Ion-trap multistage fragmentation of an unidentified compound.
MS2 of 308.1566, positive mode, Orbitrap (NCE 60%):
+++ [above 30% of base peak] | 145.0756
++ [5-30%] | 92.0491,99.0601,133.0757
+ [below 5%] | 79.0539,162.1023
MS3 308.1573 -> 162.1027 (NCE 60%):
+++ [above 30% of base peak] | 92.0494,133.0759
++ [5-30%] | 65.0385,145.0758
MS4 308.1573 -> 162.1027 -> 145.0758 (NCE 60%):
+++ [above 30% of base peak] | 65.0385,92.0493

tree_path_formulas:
C16H20F2N3O+ -(C7H8F2O)-> C9H12N3+ -(H3N)-> C9H9N2+
1. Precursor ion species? [M+H]+
2. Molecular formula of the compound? C16H19F2N3O
3. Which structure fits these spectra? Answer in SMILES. O=C(NCCc1nc2ccccc2[nH]1)C1CCCC(F)(F)C1
